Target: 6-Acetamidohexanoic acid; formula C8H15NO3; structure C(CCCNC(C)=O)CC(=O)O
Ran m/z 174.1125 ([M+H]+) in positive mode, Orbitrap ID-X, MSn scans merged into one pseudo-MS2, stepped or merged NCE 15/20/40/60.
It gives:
+++, 30-100%: 114.091 [C6H12NO+]. ++, 5-30%: 79.054 [C6H7+],69.070 [C5H9+],55.054 [C4H7+],44.013 [CH2NO+]. +, 0-5%: 96.081 [C6H10N+],55.018 [C3H3O+],43.054 [C3H7+],41.039 [C3H5+].
